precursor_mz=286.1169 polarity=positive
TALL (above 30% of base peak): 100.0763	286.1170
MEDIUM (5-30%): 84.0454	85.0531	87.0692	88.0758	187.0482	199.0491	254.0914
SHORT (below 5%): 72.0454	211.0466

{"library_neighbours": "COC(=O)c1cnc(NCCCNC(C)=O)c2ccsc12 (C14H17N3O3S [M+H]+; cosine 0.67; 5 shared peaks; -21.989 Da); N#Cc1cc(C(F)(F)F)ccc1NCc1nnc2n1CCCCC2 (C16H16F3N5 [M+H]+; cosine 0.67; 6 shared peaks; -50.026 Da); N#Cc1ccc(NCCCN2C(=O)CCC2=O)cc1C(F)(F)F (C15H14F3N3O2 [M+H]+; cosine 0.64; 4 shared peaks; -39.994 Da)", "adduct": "[M+H-CH3OH]+", "candidate_formulas": "C14H18F3N3O2 (+2.3 ppm), C16H19N3O4 (-5.4 ppm), C11H25ClFN3O2S (+5.8 ppm); 39 CHNOPSFCl formulas within 10 ppm", "formula": "C14H18F3N3O2", "groups": "methoxy; tertiary amine; benzene ring; imidazole; trifluoromethyl", "smiles": "COC(CN(C)Cc1nc2cc(C(F)(F)F)ccc2[nH]1)OC", "instrument": "Bruker timsTOF Pro 2", "collision_energy": "stepped 20/40/60 eV", "ccs": "169.4"}
